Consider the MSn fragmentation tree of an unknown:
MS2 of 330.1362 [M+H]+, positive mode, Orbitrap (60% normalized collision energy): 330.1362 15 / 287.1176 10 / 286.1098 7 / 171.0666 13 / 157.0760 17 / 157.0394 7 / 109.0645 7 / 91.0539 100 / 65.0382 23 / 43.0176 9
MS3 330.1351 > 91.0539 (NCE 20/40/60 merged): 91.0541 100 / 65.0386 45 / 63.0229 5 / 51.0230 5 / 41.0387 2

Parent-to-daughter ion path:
C19H16N5O+ -(C12H9N5O)-> C7H7+
Formula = C19H15N5O
Smiles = Cc1cccc(-c2cc3nc(-c4ccc(C)o4)c(C#N)c(N)n3n2)c1
Name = 7-amino-5-(5-methyl-2-furyl)-2-(3-methylphenyl)pyrazolo[1,5-a]pyrimidine-6-carbonitrile
